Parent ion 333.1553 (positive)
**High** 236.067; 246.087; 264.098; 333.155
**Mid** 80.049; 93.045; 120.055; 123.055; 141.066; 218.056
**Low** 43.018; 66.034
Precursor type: [M+H]+. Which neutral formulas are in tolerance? C12H25FO9 (-0.7 ppm), C16H20N4O4 (-1.3 ppm), C13H21FN4O5 (-4.7 ppm), C9H25FN6O2S2 (+4.8 ppm), C9H17F5N8 (-4.8 ppm); 25 CHNOPSFCl formulas within 5 ppm. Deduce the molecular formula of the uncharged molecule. C16H20N4O4. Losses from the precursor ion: C4H9NO (morpholine) to 246.087. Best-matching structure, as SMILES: CCOC(=O)c1c(C)nc2cc(C(=O)N3CCOCC3)nn2c1C. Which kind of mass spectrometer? Orbitrap ID-X, MSn scans merged into one pseudo-MS2. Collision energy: stepped or merged NCE 20/30/40/60.
